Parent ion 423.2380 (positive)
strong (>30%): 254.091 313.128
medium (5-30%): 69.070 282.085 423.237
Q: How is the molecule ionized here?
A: [M+H]+
Q: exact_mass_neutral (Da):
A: 422.2293
Q: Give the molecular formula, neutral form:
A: C22H29F3N4O
Q: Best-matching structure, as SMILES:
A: Cc1nn(-c2ccc(C(F)(F)F)cn2)c(C)c1CC(=O)N(C)C1CCCCCCC1
Q: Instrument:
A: Bruker timsTOF Pro 2
Q: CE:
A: 40 eV
Q: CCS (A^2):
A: 210.9
